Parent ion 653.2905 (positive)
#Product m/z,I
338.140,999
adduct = [2M+Na]+
formula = C15H25NO4S
instrument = Bruker timsTOF Pro 2
collision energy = 20 eV
ccs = 293.6
